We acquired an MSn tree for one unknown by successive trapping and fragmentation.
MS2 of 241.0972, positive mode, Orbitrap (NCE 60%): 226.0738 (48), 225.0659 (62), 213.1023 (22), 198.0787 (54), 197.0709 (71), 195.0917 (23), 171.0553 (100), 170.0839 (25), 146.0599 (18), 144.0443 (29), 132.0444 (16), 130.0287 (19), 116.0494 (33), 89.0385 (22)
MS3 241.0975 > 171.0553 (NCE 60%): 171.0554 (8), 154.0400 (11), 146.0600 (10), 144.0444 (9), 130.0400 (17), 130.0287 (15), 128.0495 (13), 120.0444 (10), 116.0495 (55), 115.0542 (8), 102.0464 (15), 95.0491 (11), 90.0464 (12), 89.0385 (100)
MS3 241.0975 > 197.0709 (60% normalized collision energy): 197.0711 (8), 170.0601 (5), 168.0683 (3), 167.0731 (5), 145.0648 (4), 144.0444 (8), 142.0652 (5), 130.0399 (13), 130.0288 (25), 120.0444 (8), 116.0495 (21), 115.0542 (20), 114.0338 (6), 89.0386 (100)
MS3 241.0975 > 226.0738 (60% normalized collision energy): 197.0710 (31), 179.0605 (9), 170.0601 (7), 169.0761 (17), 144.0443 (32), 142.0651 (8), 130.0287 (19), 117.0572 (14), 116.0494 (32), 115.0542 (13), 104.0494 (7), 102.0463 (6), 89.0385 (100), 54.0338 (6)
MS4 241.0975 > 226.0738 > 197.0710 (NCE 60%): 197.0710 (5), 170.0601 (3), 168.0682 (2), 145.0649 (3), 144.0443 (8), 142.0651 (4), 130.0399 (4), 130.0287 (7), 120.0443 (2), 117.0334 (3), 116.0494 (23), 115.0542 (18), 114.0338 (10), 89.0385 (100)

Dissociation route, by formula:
C14H13N2O2+ -(C4H6O)-> C10H7N2O+
C14H13N2O2+ -(C2H4O)-> C12H9N2O+
C14H13N2O2+ -(CH3)-> C13H10N2O2+ -(CHO)-> C12H9N2O+
- The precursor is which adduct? [M+H]+
- Predicted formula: C14H12N2O2
- Best-matching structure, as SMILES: CC(C)c1nc2c([nH]1)C(=O)C(=O)c1ccccc1-2
